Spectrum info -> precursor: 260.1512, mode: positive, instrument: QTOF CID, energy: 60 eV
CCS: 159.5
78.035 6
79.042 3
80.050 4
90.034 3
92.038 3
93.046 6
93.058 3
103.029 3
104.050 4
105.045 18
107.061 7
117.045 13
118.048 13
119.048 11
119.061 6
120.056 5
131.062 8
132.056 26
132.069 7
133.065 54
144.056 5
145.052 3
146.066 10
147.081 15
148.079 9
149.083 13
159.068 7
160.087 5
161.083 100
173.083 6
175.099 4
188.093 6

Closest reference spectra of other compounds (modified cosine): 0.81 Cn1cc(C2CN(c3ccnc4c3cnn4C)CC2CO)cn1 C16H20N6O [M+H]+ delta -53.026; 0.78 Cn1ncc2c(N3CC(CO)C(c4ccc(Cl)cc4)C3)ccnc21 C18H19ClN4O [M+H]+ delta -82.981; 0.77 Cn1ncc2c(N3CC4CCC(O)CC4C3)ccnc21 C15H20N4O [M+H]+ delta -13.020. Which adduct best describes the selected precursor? [M+H]+. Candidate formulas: C13H17N5O (+2.4 ppm), C11H22N3O2P (-4.0 ppm), C12H22ClN3O (-4.7 ppm), C8H17F4N5 (+7.4 ppm), C12H21NO5 (+7.5 ppm); 8 CHNOPSFCl formulas within 10 ppm. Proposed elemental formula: C13H17N5O. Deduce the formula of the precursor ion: C13H18N5O+. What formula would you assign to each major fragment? 161.083 C8H9N4+, 159.068 C8H7N4+, 149.083 C7H9N4+, 132.056 C7H6N3+, 117.045 C7H5N2+. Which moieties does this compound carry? lactam, pyridine, piperazine, pyrazole. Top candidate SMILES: CC1CN(c2ccnc3c2cnn3C)CC(=O)N1C.
